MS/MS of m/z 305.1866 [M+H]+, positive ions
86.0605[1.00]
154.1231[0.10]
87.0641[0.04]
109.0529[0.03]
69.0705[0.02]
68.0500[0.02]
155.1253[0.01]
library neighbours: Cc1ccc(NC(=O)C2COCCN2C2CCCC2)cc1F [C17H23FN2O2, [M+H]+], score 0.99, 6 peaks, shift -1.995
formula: C17H24N2O3
fragments: 154.1231 C9H16NO+; 109.0529 C6H7NO+; 86.0605 C4H8NO+
groups: amide; phenol; tertiary amine; benzene ring; morpholine
smiles: Cc1ccc(NC(=O)C2COCCN2C2CCCC2)cc1O
name: 4-cyclopentyl-N-(3-hydroxy-4-methylphenyl)morpholine-3-carboxamide
instrument: Bruker timsTOF Pro 2
collision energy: 60 eV
ccs: 173.6
